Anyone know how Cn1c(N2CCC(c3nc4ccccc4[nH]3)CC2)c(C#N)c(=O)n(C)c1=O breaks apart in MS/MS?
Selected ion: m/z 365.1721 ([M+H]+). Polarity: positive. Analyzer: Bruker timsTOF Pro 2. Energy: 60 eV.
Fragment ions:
strong (>30%): 228.1134 185.1078 [C12H13N2+] 169.0764 [C11H9N2+] 158.0841 [C10H10N2+] 157.0763 [C10H9N2+] 119.0605 [C7H7N2+] 107.0244 [C5H3N2O+]
medium (5-30%): 248.1049 247.0981 183.0922 [C12H11N2+] 171.0913 [C11H11N2+] 170.0831 [C11H10N2+] 156.0685 [C10H8N2+] 145.0761 [C9H9N2+] 133.0765 [C8H9N2+] 132.0683 [C8H8N2+] 131.0607 [C8H7N2+] 109.0400 [C5H5N2O+] 82.0291 79.0296
CCS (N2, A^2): 188.6
